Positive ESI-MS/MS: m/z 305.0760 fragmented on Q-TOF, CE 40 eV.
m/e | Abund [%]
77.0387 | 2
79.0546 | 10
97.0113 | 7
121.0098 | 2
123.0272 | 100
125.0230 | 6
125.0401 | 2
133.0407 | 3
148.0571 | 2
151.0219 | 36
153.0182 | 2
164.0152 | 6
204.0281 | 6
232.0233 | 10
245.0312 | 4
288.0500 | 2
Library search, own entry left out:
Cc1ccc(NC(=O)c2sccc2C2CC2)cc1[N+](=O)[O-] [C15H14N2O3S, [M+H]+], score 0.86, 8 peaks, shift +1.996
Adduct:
[M+H]+
Monoisotopic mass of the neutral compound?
304.0682
Possible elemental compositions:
C13H7F3N6 (+1.0 ppm), C9H21ClN2O3S2 (+1.7 ppm), C15H13FN2O2S (+1.8 ppm), C8H21N2O4PS2 (+2.3 ppm), C17H11F3O2 (-7.9 ppm); 64 CHNOPSFCl formulas within 10 ppm
Q: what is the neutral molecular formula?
C15H13FN2O2S
Suggested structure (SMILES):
c1csc(C(=O)Nc2ccc(F)c(C(N)=O)c2)c1C1CC1
